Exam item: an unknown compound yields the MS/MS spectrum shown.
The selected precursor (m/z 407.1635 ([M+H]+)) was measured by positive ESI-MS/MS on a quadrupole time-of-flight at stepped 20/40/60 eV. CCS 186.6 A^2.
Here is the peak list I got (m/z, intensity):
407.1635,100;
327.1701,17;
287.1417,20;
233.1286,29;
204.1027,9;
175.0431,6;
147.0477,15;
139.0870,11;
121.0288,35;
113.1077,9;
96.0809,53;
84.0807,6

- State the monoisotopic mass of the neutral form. 406.1562
- Any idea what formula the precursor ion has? C20H27N2O5S+
- Assign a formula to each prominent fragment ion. 327.1701 C19H23N2O3+, 287.1417 C13H23N2O3S+, 233.1286 C13H17N2O2+, 204.1027 C12H14NO2+, 147.0477 C6H11O2S+, 139.0870 C7H11N2O+, 121.0288 C7H5O2+, 96.0809 C6H10N+
- Identify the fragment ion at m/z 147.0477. C6H11O2S+
- What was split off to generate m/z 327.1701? CH4O2S
- Can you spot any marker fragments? 84.0807 = tetrahydropyridinium (piperidine type)
- Empirical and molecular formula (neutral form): C20H26N2O5S
- What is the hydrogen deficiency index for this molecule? 9
- Functional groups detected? amide, lactam, benzene ring, piperidine
- Report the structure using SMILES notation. CS(=O)(=O)CC1(CC(=O)N2CCC3(CC2)CNC(=O)c2ccccc2O3)CC1
